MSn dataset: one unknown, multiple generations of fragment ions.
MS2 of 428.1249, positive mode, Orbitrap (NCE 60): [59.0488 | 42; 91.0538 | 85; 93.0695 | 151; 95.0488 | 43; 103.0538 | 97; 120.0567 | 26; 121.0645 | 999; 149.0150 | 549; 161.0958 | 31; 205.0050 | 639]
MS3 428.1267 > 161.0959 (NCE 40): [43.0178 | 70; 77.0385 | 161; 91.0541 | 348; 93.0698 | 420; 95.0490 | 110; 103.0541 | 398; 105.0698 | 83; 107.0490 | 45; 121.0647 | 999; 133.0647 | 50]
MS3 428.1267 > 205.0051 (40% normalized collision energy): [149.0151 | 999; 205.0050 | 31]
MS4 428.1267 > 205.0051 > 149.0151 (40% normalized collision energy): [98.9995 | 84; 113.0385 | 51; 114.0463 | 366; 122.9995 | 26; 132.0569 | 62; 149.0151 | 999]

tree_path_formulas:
C23H23ClNO5+ -(C12H10ClNO4)-> C11H13O+
C23H23ClNO5+ -(C12H17NO3)-> C11H6ClO2+ -(C2O2)-> C9H6Cl+
Adduct: [M+H]+
Formula: C23H22ClNO5
Smiles: CC(C)(Oc1ccc(CCNC(=O)c2ccc(-c3ccc(Cl)cc3)o2)cc1)C(=O)O
